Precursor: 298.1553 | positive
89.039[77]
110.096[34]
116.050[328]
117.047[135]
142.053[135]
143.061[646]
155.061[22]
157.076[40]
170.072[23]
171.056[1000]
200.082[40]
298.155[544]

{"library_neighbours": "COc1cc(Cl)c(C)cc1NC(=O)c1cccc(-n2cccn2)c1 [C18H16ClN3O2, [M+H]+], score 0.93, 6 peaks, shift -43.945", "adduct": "[M+H]+", "candidate_formulas": "C9H21ClFN7O (0.0 ppm), C17H19N3O2 (+1.0 ppm), C11H21F2N3O4 (-6.7 ppm), C10H24FN5S2 (+7.8 ppm), C15H18F3N3 (+9.2 ppm); 22 CHNOPSFCl formulas within 10 ppm", "formula": "C17H19N3O2", "fragments": "171.056 C10H7N2O+; 143.061 C9H7N2+; 116.050 C8H6N+", "groups": "amide, benzene ring, pyrazole", "smiles": "O=C(c1cccc(-n2cccn2)c1)N1CC(C2CCOC2)C1", "instrument": "Bruker timsTOF Pro 2", "collision_energy": "stepped 20/40/60 eV", "ccs": "168.3"}
